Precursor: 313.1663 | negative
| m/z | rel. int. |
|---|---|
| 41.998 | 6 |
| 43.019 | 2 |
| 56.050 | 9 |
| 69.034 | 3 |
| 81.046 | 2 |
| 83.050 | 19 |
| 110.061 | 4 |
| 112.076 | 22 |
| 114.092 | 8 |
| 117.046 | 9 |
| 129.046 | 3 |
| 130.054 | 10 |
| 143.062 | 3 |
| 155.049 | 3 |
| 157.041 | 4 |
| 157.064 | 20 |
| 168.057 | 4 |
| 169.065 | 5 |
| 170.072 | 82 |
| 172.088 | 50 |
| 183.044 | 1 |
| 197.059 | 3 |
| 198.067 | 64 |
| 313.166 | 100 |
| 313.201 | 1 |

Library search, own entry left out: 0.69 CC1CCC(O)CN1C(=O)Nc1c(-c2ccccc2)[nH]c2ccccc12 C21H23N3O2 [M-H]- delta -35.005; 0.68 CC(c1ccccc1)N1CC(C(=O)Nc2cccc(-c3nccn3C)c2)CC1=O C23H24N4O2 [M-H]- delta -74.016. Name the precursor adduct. [M-H]-. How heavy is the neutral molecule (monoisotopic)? 314.1743. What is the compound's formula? C17H22N4O2. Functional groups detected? alcohol, urea, benzene ring, piperidine, imidazole. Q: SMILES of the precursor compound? Cn1ccnc1-c1cccc(NC(=O)N2CCCC(CO)C2)c1. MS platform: Orbitrap ID-X, MSn scans merged into one pseudo-MS2. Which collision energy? NCE 20/40/45/60 merged.
